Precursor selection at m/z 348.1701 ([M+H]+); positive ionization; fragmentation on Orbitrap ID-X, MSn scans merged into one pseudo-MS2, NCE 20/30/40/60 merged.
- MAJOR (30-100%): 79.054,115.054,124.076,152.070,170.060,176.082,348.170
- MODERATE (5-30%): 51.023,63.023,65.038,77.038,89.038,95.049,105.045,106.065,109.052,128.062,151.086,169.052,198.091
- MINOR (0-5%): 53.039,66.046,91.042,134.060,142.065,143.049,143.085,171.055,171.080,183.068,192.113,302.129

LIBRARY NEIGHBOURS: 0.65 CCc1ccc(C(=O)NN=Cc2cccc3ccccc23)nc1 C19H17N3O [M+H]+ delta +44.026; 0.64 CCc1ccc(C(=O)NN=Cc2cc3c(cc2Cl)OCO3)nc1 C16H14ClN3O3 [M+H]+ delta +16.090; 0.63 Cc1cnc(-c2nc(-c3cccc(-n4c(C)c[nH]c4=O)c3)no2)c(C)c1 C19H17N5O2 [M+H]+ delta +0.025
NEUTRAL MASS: 347.1634
CANDIDATE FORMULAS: C13H25N5O4S (+0.3 ppm), C21H21N3O2 (-1.6 ppm), C13H23ClFN7O (-2.4 ppm), C15H26ClF4NO (-3.1 ppm), C10H23F2N5O6 (+3.4 ppm); 23 CHNOPSFCl formulas within 5 ppm
FORMULA: C21H21N3O2
FRAGMENTS: 176.082 C9H10N3O+, 170.060 C11H8NO+, 115.054 C9H7+
DIAGNOSTIC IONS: 77.038 = phenyl
SMILES: c1cc(OCC)c(C=NNC(=O)c2ccc(CC)cn2)c2ccccc12
